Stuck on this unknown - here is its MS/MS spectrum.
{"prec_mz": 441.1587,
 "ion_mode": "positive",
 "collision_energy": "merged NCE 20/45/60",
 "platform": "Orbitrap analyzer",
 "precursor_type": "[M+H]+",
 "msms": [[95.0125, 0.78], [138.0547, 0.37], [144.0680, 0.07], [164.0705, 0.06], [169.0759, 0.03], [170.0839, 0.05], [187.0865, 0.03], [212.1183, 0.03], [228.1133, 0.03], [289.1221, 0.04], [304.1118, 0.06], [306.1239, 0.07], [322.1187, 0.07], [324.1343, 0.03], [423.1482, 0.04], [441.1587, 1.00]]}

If [M+H]+ is correct, the neutral compound is 441.1587 - 1.0073 = 440.1514 Da.
Candidates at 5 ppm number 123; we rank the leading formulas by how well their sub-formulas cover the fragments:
C22H24N4O4S -0.9 ppm, 100%
C17H25ClN8O2S +1.0 ppm, 100%
C13H26FN8O4PS -1.2 ppm, 100%
C16H25N8O3PS +1.4 ppm, 100%
C18H28F3N2O3PS +0.9 ppm, 97%
Coverage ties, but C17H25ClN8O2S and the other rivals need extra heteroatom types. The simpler C22H24N4O4S is right (-0.9 ppm; RDBE 13).
How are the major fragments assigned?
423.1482 C22H23N4O3S+, loss of water (H2O)
306.1239 C18H16N3O2+, loss of C4H9NO2S
304.1118 C15H18N3O2S+, loss of C7H7NO2
212.1183 C13H14N3+, loss of C9H11NO4S
169.0759 C11H9N2+, loss of C11H16N2O4S
164.0705 C9H10NO2+, loss of C13H15N3O2S
144.0680 C9H8N2+, loss of C13H17N2O4S
138.0547 C7H8NO2+, loss of C15H17N3O2S
95.0125 C5H3O2+, loss of C17H22N4O2S
The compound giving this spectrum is 2-[4-(FURAN-2-CARBONYL)PIPERAZIN-1-YL]-6-(PYRROLIDINE-1-SULFONYL)QUINOLINE, C22H24N4O4S, SMILES O=C(c1ccco1)N1CCN(c2ccc3cc(S(=O)(=O)N4CCCC4)ccc3n2)CC1.
